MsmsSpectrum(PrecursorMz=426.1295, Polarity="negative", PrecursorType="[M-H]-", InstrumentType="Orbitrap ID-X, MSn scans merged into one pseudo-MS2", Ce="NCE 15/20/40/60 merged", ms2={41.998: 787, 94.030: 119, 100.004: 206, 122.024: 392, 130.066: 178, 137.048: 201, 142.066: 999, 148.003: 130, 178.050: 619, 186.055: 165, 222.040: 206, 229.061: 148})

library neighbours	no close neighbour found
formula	C21H21N3O7
fragments	178.050 C9H8NO3-, 142.066 C10H8N-, 41.998 CNO-
class	Organic acids and derivatives > Carboxylic acids and derivatives
smiles	COc1cc(NC(=O)NC(Cc2c[nH]c3ccccc23)C(=O)O)c(C(=O)O)cc1OC
